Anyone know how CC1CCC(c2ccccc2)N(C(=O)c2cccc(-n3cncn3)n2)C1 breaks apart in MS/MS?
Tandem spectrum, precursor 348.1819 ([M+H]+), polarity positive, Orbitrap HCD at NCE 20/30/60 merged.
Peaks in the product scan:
m 5-30% | 81.070 [C6H9+] 82.028 [C4H4NO+] 105.070 [C8H9+] 115.054 [C9H7+] 118.039 159.117 [C12H15+] 174.091 [C11H12NO+] 202.072 [C9H8N5O+]
s above 30% of base peak | 91.054 [C7H7+] 117.070 [C9H9+] 136.050 163.061 190.072 [C8H8N5O+] 348.181 [C20H22N5O+]
